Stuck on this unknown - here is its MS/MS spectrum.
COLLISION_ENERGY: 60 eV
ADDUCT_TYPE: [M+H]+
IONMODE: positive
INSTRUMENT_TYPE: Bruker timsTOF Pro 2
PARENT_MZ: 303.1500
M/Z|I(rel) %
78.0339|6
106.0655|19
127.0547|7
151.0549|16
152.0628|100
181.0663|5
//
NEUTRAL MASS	302.1419
PRECURSOR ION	C20H19N2O+
FRAGMENTS	181.0663 C13H9O+, 152.0628 C12H8+, 151.0549 C12H7+, 106.0655 C7H8N+, 78.0339 C5H4N+
FORMULA	C20H18N2O
RDBE	13
GROUPS	amide; benzene ring; pyridine
SMILES	O=C(NCCc1ccccn1)c1ccc(-c2ccccc2)cc1
